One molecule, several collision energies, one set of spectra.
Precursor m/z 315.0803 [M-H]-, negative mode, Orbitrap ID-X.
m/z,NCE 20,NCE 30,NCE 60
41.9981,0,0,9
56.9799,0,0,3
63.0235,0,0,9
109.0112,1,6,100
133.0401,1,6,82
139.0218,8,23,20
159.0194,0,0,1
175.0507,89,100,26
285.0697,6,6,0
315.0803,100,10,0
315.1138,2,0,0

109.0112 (C6H5S-) becomes the base peak at high energy, while 315.0803 (C16H15N2O3S-) holds that role at low energy.
fragments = 175.0507 C9H7N2O2-; 139.0218 C7H7OS-; 133.0401 C7H5N2O-; 109.0112 C6H5S-
formula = C16H16N2O3S
smiles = CC(=O)Nc1cccc(NC(=O)c2cc3c(s2)CCOC3)c1
